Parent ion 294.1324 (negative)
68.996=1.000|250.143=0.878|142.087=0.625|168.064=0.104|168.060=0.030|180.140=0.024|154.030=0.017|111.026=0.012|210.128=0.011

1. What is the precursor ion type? [M-H]-
2. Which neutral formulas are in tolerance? C13H20F3NO3 (+0.5 ppm), C8H18FN7O4 (-2.6 ppm), C9H22N5O4P (-4.3 ppm); 21 CHNOPSFCl formulas within 10 ppm
3. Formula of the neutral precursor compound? C13H20F3NO3
4. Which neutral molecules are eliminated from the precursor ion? CO2 (carbon dioxide) to 250.143
5. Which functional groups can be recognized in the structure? carboxylic acid; amide; piperidine; trifluoromethyl
6. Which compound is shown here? rac-(2R,3R)-2-methyl-1-(4,4,4-trifluoro-3,3-dimethylbutanoyl)piperidine-3-carboxylic acid
7. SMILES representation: CC1C(C(=O)O)CCCN1C(=O)CC(C)(C)C(F)(F)F
8. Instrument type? Bruker timsTOF Pro 2
9. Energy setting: 40 eV
10. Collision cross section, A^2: 168.2
